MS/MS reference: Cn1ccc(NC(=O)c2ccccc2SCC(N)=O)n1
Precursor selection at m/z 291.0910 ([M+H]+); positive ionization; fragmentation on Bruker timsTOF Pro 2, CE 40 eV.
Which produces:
# +++ [above 30% of base peak]
137.006 / 152.017
# ++ [5-30%]
96.056 / 98.072 / 109.011 / 110.072 / 232.055
# + [below 5%]
134.007
